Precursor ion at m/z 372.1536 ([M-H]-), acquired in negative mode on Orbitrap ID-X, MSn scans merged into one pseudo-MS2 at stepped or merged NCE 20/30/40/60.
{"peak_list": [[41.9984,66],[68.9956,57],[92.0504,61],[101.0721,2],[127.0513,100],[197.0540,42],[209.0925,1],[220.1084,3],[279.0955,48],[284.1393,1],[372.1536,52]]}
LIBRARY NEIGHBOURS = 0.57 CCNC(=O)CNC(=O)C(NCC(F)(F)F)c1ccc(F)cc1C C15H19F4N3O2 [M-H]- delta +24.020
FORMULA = C17H22F3N3O3
FRAGMENTS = 197.0540 C6H8F3N2O2-, 127.0513 C5H7N2O2-, 92.0504 C6H6N-, 68.9956 CF3-, 41.9984 CNO-
DIAGNOSTIC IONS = 41.9984 = cyanate
SMILES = CC(C)(NC(=O)C(F)(F)F)C(=O)N1CCC(O)(Cc2ccccn2)CC1
